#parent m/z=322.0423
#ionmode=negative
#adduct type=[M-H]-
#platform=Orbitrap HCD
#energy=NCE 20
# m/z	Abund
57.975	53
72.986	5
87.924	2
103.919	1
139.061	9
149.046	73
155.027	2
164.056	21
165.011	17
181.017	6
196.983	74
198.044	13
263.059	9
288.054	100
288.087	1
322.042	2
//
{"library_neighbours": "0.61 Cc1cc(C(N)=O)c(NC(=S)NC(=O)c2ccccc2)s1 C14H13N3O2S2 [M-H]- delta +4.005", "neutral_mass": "323.0511", "candidate_formulas": "C8H9F3N7O2P (-3.6 ppm), C8H18FNO7S2 (-4.0 ppm), C9H9ClF3N7O (-4.2 ppm), C12H13N5O2S2 (-4.6 ppm); 44 CHNOPSFCl formulas within 5 ppm", "formula": "C12H13N5O2S2", "fragments": "72.986 CHN2S-; 57.975 CNS-", "smiles": "Cn1nccc1C(=O)NC(=S)NNC(=O)Cc1cccs1"}
